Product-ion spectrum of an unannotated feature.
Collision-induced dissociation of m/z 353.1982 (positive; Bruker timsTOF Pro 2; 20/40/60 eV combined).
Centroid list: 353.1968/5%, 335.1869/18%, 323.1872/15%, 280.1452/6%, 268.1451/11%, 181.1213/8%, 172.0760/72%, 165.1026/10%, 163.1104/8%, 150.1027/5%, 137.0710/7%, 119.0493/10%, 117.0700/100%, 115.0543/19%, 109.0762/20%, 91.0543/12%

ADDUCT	[M+H]+
NEUTRAL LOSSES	H2O (water) to 335.1869; CH2O (formaldehyde) to 323.1872
FORMULA	C20H24N4O2
SMILES	Cc1ccc(-c2cnc(CNC3CCOC3c3cnn(C)c3C)o2)cc1
NAME	(2R,3S)-2-(1,5-dimethyl-1H-pyrazol-4-yl)-N-{[5-(4-methylphenyl)-1,3-oxazol-2-yl]methyl}oxolan-3-amine
